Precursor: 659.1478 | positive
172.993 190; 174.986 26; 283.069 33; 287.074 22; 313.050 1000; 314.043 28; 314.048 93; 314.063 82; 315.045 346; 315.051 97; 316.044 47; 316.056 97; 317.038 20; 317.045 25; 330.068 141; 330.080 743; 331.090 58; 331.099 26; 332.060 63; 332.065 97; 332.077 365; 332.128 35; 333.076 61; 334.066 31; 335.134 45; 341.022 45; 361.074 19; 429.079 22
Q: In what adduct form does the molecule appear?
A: [2M+H]+
Q: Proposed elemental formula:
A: C14H17Cl2N3O2
Q: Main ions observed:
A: 172.993 C8H7Cl2+
Q: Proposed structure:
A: CC(C(=O)NC1CCN(C(N)=O)C1)c1ccc(Cl)c(Cl)c1
Q: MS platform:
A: Bruker timsTOF Pro 2
Q: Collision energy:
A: stepped 20/40/60 eV
Q: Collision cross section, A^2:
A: 233.6
